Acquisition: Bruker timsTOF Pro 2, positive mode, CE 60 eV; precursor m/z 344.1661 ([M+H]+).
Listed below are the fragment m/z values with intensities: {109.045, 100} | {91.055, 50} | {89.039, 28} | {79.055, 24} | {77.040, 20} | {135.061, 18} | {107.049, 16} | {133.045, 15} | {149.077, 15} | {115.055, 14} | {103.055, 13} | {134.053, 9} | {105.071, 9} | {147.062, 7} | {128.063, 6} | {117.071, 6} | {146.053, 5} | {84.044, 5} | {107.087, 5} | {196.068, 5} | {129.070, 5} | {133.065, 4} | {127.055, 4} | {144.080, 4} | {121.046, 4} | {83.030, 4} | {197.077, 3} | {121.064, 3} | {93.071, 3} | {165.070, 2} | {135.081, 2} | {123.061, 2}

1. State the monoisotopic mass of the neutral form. 343.1584
2. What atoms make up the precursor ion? C20H23FNO3+
3. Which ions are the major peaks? 149.077 C10H10F+, 135.061 C9H8F+, 133.045 C9H6F+, 109.045 C7H6F+, 107.049 C7H7O+, 91.055 C7H7+, 89.039 C7H5+, 79.055 C6H7+
4. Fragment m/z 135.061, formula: C9H8F+
5. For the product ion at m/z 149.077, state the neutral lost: C10H13NO3
6. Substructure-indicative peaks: 109.045 = fluorobenzyl, 91.055 = benzyl/tropylium
7. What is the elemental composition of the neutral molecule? C20H22FNO3
8. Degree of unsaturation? 10
9. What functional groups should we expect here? amide; alcohol; benzene ring; aryl fluoride
10. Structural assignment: CC(Oc1cccc(CO)c1)C(=O)N1CC(Cc2ccccc2F)C1
11. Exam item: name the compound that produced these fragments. 1-{3-[(2-fluorophenyl)methyl]azetidin-1-yl}-2-[3-(hydroxymethyl)phenoxy]propan-1-one
